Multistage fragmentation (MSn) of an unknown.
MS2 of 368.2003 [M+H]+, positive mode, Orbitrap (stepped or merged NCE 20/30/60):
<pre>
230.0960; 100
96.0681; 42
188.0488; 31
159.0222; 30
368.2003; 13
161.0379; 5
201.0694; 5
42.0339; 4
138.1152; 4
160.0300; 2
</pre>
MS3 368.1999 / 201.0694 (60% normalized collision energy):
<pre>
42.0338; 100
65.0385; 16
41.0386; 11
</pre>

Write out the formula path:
C18H30N3O3S+, minus C10H17NO gives C8H13N2O2S+
1. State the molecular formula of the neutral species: C18H29N3O3S
2. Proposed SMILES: Cc1nn(C(C)C)c(C)c1S(=O)(=O)N1CC2(CCOCC2)C1C1CC1
